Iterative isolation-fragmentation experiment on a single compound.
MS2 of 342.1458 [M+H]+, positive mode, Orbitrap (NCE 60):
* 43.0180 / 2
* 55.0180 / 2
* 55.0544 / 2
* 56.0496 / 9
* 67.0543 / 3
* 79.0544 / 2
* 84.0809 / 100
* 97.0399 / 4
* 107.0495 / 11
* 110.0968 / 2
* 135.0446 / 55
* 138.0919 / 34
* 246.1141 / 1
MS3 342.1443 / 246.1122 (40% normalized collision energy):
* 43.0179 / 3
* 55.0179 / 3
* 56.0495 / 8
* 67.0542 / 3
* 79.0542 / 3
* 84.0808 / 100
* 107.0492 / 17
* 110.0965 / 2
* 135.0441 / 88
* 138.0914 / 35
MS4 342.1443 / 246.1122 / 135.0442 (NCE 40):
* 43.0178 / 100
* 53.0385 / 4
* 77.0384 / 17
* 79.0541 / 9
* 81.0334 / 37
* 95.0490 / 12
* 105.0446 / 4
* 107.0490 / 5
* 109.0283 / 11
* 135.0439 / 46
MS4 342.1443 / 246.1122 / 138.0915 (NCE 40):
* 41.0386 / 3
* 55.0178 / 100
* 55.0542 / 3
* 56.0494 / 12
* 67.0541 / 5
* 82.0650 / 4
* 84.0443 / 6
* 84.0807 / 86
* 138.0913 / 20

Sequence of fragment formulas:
C18H20N3O4+, minus C4H4N2O gives C14H16NO3+, minus C6H9NO gives C8H7O2+
C18H20N3O4+, minus C4H4N2O gives C14H16NO3+, minus C6H4O2 gives C8H12NO+
{"formula": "C18H19N3O4", "smiles": "N1(C(=O)C2COc3ccccc3O2)CCCC(Oc2cnccn2)C1"}
